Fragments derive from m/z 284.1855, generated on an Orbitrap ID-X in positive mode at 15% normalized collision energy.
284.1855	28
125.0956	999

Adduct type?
[M+H]+
How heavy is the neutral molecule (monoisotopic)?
283.1784
Candidate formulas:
C13H27F2NOS (+0.3 ppm), C15H25NO4 (-0.5 ppm), C10H26ClN5O2 (+2.5 ppm), C16H26FNS (+4.3 ppm), C8H22FN7O3 (+5.0 ppm); 8 CHNOPSFCl formulas within 5 ppm
Which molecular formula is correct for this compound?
C15H25NO4
Fragment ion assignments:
125.0956 C8H13O+
Present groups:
ester, amide, methoxy
Structure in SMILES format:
COC(=O)C1(NC(=O)C2C(C)(C)C2(C)C)CCOCC1
